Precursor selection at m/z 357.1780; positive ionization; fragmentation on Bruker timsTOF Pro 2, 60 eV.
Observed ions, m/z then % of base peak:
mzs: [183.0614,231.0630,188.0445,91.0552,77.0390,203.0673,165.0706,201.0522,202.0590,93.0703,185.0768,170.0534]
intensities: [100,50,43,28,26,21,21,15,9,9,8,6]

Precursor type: [M+H]+. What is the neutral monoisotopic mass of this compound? 356.1700. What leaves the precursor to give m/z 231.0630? C7H14N2. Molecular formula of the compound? C21H22F2N2O. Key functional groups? amide; secondary amine; benzene ring; piperidine; pyrrolidine; aryl fluoride. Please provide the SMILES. Cc1cc(F)ccc1-c1ccc(C(=O)NC2CC3CCC(C2)N3)cc1F. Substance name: N-{8-azabicyclo[3.2.1]octan-3-yl}-2,4'-difluoro-2'-methyl-[1,1'-biphenyl]-4-carboxamide.
